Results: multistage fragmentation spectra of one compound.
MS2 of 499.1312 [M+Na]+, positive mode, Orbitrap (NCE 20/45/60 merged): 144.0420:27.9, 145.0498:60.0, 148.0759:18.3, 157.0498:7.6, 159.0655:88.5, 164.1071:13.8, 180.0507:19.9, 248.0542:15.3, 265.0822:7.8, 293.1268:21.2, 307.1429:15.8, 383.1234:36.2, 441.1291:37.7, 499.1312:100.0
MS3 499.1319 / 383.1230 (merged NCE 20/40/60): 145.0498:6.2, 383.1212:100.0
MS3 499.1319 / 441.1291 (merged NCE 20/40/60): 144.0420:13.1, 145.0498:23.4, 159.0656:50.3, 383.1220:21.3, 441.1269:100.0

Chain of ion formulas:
C22H24N2NaO10+, minus C2H5NaO4 gives C20H19N2O6+
C22H24N2NaO10+, minus H3NaO2 gives C22H21N2O8+
1. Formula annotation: C22H24N2O10
2. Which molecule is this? BAPTA
3. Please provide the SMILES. C(C(=O)O)N(CC(=O)O)c1ccccc1OCCOc1ccccc1N(CC(=O)O)CC(=O)O
